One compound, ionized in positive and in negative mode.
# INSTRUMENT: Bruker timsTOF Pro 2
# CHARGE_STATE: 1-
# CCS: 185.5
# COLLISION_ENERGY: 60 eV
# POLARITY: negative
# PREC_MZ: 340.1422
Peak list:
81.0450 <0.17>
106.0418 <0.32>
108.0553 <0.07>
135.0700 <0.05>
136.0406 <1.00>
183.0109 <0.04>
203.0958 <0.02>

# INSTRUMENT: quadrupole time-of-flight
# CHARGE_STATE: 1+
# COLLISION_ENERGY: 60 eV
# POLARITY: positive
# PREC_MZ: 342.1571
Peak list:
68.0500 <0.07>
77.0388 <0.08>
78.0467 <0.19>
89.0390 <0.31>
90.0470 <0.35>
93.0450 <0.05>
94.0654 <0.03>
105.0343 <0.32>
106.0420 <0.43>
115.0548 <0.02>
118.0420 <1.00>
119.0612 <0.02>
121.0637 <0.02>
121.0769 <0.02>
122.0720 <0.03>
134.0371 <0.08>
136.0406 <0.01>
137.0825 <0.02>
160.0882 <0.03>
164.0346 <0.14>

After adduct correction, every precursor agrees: 341.1495 from 340.1422 as [M-H]-, 341.1498 from 342.1571 as [M+H]+.
Formula	C17H19N5O3
Fragments	from the [M+H]+ precursor, 164.0346 C8H6NO3+, 106.0420 C5H4N3+, 105.0343 C7H5O+, 90.0470 C7H6+, 89.0390 C7H5+
Name	N-[(4,5-dicyclopropyl-4H-1,2,4-triazol-3-yl)methyl]-2-methyl-4-nitrobenzamide
Smiles	Cc1cc([N+](=O)[O-])ccc1C(=O)NCc1nnc(C2CC2)n1C1CC1
